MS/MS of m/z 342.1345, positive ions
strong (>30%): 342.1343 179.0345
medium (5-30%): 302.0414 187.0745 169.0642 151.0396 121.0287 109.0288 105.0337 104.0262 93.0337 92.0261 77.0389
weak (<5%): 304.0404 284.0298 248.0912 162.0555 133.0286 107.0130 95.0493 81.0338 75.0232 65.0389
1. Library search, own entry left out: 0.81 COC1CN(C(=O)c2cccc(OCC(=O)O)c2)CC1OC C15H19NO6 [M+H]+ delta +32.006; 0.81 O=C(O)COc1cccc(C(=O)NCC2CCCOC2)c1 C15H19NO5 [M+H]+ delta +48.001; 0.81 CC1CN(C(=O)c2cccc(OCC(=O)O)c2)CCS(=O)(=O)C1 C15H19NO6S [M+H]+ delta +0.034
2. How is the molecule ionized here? [M+H]+
3. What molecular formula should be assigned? C19H19NO5
4. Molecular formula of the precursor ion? C19H20NO5+
5. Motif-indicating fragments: 105.0337 = benzoyl; 77.0389 = phenyl
6. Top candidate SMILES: O=C(O)COc1cccc(C(=O)N2CCC(Oc3ccccc3)C2)c1
7. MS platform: Bruker timsTOF Pro 2
8. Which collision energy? 20/40/60 eV combined
9. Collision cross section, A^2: 180.0
